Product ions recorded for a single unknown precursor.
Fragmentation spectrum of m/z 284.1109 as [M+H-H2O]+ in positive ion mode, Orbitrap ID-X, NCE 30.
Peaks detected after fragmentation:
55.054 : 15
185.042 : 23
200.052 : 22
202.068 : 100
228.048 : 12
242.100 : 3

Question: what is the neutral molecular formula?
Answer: C17H19NO2S
Question: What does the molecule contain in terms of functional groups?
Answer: amide; alcohol; benzene ring; thiophene
Question: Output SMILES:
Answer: N(CC(O)c1ccc(-c2cccs2)cc1)C(=O)CC1CC1
